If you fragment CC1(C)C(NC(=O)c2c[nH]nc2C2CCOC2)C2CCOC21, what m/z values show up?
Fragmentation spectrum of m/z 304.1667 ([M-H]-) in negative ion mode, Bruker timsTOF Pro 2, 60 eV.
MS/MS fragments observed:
> pico 107.0618 intens. 1.000
> pico 121.0407 intens. 0.068
> pico 137.0728 intens. 0.232
> pico 147.0436 intens. 0.035
> pico 148.0518 intens. 0.049
> pico 162.0678 intens. 0.039
> pico 174.0683 intens. 0.035
> pico 202.0989 intens. 0.053
